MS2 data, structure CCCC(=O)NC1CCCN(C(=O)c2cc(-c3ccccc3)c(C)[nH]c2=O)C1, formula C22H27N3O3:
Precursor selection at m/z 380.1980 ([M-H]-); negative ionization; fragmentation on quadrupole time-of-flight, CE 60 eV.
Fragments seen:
>30%:
184.0766 [C12H10NO-], 86.0617 [C4H8NO-]
5-30%:
142.0660 [C10H8N-], 167.0512 [C12H7O-], 209.0716 [C13H9N2O-], 310.1566 [C18H20N3O2-], 182.0625 [C12H8NO-], 168.0442 [C11H6NO-], 155.0736, 141.0711, 169.1337 [C9H17N2O-], 154.0656 [C11H8N-], 293.1311 [C18H17N2O2-]
<5%:
167.1181 [C9H15N2O-], 183.0704 [C12H9NO-], 143.0513, 227.0812 [C13H11N2O2-], 87.0457, 82.0312 [C4H4NO-]
Collision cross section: 201.5
